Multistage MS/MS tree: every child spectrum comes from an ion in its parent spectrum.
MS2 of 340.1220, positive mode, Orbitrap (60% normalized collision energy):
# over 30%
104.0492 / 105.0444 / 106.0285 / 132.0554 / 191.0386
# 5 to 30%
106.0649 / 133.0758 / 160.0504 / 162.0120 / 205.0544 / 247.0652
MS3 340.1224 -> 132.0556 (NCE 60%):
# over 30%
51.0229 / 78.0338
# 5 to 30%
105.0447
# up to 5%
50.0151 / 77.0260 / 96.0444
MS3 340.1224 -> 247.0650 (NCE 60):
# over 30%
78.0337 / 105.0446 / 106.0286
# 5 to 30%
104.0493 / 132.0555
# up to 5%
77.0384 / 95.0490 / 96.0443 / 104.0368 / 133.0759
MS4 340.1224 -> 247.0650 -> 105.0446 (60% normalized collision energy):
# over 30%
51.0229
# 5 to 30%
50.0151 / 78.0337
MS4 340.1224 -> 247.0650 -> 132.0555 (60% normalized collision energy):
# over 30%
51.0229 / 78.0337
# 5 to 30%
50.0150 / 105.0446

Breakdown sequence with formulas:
C17H18N5OS+ -(C6H7N)-> C11H11N4OS+
1. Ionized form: [M+H]+
2. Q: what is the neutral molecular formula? C17H17N5OS
3. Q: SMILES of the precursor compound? CCn1c(SCC(=O)Nc2ccccc2)nnc1-c1cccnc1
